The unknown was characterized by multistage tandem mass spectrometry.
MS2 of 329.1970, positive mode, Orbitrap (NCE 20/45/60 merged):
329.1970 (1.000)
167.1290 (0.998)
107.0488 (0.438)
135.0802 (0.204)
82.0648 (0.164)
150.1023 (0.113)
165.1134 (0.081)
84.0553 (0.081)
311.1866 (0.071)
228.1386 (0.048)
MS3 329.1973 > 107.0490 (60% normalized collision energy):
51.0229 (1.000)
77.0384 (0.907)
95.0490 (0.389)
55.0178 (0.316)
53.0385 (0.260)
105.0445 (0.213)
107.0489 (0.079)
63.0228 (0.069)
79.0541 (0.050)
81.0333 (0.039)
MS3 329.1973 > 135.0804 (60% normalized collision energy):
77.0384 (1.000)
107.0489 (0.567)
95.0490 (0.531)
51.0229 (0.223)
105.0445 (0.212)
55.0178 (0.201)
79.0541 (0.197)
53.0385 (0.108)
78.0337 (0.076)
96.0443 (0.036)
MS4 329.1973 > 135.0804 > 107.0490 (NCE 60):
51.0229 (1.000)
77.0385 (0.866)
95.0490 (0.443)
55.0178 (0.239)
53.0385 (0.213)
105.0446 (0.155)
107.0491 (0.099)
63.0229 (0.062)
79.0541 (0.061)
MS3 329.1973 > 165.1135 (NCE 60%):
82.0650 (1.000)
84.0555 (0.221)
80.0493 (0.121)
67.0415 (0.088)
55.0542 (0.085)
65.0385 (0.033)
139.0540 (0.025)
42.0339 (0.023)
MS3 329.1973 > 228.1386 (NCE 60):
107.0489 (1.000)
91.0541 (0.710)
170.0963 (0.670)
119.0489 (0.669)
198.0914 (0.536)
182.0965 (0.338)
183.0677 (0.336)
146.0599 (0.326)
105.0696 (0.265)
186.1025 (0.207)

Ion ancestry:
C18H25N4O2+ -(C11H18N4O)-> C7H7O+
C18H25N4O2+ -(C9H14N4O)-> C9H11O+ -(C2H4)-> C7H7O+
C18H25N4O2+ -(C10H12O2)-> C8H13N4+
C18H25N4O2+ -(C3H7N3O)-> C15H18NO+
ADDUCT	[M+H]+
FORMULA	C18H24N4O2
SMILES	CCOc1ccc(CC(=O)N2CCC(c3nncn3C)CC2)cc1
NAME	2-(4-ETHOXYPHENYL)-1-[4-(4-METHYL-4H-1,2,4-TRIAZOL-3-YL)PIPERIDIN-1-YL]ETHAN-1-ONE
